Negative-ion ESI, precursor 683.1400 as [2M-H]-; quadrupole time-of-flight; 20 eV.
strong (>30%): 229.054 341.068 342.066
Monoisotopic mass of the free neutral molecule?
342.0740
Write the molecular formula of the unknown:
C14H10F4N4O2
Parent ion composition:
C28H19F8N8O4-
Assign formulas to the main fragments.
229.054 C11H6FN4O-
List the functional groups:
alcohol, benzene ring, pyrazole, pyrimidine, trifluoromethyl, aryl fluoride
Proposed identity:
1-(4-fluorophenyl)-5-(3,3,3-trifluoro-2-hydroxypropyl)-1H,4H,5H-pyrazolo[3,4-d]pyrimidin-4-one
Q: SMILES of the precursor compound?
O=c1c2cnn(-c3ccc(F)cc3)c2ncn1CC(O)C(F)(F)F
